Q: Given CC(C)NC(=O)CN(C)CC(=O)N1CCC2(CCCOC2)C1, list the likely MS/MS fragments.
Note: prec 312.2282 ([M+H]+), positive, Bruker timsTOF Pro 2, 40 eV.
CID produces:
# dominant [30-100%]
72.081 [C4H10N+] / 111.081 [C7H11O+] / 143.118 [C7H15N2O+] / 154.123 [C9H16NO+]
# intermediate [5-30%]
225.160 [C12H21N2O2+]
# minor [0-5%]
100.076 [C5H10NO+] / 142.123 [C8H16NO+] / 182.118 [C10H16NO2+]
